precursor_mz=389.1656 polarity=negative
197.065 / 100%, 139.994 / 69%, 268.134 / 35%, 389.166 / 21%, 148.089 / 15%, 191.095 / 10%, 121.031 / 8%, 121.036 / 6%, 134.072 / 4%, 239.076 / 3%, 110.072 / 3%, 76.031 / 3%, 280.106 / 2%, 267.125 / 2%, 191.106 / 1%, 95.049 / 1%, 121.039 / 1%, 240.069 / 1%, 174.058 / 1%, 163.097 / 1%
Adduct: [M-H]-. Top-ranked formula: C19H26N4O3S. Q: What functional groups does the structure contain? amide; sulfone; benzene ring. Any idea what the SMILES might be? c1(CC)nc2n(n1)CC(NC(=O)c1ccc(S(=O)(=O)CCCC)cc1)CC2. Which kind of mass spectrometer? Bruker timsTOF Pro 2. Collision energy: 40 eV. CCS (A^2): 206.8.
